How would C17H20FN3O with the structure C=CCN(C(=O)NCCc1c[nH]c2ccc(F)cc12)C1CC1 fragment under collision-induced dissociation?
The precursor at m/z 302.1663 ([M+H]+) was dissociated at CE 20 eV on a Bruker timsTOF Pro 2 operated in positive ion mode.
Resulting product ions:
+++ [>30%]: 98.097 | ++ [5-30%]: 124.076	162.072 | + [<5%]: 81.071	302.167
Ion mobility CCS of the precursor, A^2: 164.5
